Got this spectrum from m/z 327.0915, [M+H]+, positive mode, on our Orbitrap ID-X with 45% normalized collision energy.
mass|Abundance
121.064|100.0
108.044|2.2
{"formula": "C16H14N4O2S", "fragments": "121.064 C8H9O+", "smiles": "COc1ccc(Cc2nn3c(-c4ccoc4C)nnc3s2)cc1"}
